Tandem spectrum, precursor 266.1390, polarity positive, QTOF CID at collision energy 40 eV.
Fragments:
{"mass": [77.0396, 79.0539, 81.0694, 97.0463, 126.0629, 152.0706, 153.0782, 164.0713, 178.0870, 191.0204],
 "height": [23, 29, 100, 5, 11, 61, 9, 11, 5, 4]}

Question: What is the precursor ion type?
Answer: [M+H]+
Question: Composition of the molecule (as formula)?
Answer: C14H19NO4
Question: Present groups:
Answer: carboxylic acid, imide
Question: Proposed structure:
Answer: CC(C)CC(C(=O)O)N1C(=O)C2CC=CCC2C1=O
